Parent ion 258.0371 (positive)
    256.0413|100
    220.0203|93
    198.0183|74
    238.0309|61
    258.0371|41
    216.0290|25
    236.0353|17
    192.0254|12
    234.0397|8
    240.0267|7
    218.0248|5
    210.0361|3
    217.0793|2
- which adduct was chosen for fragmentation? [M+H]+
- Monoisotopic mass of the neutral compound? 257.0300
- Give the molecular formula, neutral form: C11H6F3NO3
- Main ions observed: 240.0267 C11H5F3NO2+; 238.0309 C11H6F2NO3+; 220.0203 C11H4F2NO2+; 218.0248 C11H5FNO3+; 198.0183 C11H4NO3+; 192.0254 C10H4F2NO+
- Double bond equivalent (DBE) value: 8
- What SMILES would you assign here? O=C(O)c1c[nH]c2c(C(F)(F)F)cccc2c1=O
- Which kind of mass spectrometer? Orbitrap ID-X
- CE: 45% (normalized)
